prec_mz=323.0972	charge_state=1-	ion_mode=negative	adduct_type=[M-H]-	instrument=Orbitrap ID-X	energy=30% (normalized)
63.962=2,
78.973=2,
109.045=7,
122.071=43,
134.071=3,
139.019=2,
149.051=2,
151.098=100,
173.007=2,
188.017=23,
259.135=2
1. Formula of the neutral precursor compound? C14H17FN4O2S
2. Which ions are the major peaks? 151.098 C7H11N4-; 122.071 C6H8N3-; 109.045 C7H6F-
3. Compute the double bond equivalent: 8
4. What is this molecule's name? 3-{1-[(3-FLUOROPHENYL)METHANESULFONYL]PYRROLIDIN-2-YL}-5-METHYL-4H-1,2,4-TRIAZOLE
5. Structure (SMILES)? Cc1nc(C2CCCN2S(=O)(=O)Cc2cccc(F)c2)n[nH]1
